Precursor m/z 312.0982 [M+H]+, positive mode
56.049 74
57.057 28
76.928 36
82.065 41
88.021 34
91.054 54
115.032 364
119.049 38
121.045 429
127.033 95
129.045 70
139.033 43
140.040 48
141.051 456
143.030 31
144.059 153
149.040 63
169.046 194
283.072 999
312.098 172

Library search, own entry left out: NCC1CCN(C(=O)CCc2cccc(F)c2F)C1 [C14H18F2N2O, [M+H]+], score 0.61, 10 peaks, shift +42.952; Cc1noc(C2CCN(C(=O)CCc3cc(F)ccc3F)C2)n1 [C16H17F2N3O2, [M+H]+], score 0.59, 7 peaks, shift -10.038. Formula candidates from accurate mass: C14H15F2N3OS (+1.7 ppm), C13H14FN3O5 (-2.7 ppm), C14H18NO5P (-4.3 ppm); 24 CHNOPSFCl formulas within 5 ppm. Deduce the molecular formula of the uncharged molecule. C14H15F2N3OS. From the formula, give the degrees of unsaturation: 8. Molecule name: Etamicastat. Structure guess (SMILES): NCCc1c[nH]c(=S)n1C1COc2c(F)cc(F)cc2C1. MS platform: Orbitrap ID-X. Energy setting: merged NCE 20/30/60.
